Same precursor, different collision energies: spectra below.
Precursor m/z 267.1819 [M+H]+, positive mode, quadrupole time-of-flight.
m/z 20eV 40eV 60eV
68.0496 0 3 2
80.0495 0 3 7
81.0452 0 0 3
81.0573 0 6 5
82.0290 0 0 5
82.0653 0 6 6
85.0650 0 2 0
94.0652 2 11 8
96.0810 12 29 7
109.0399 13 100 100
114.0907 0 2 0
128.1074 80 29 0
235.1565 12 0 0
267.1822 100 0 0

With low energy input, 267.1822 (C13H23N4O2+) is the prominent product ion; with high energy input, 109.0399 (C5H5N2O+) is.
- Assigned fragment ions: 235.1565 C12H19N4O+; 128.1074 C7H14NO+; 109.0399 C5H5N2O+; 96.0810 C6H10N+; 94.0652 C6H8N+
- Chemical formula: C13H22N4O2
- Elucidated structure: C1C(OC)CN(C)C1CN(C)C(=O)c1cnn(C)c1
